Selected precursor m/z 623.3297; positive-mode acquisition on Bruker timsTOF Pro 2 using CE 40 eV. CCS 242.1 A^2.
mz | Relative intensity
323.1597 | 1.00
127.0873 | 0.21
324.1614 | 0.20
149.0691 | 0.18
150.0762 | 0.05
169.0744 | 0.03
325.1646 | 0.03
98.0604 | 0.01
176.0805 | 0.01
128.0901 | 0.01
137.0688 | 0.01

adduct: [2M+Na]+
formula: C15H20N6O
fragments: 323.1597 C15H20N6NaO+; 149.0691 C6H10N2NaO+; 127.0873 C6H11N2O+
smiles: Cc1cccc(C)c1-n1nnnc1CN1CCC(C(N)=O)C1
name: 1-{[1-(2,6-dimethylphenyl)-1H-1,2,3,4-tetrazol-5-yl]methyl}pyrrolidine-3-carboxamide
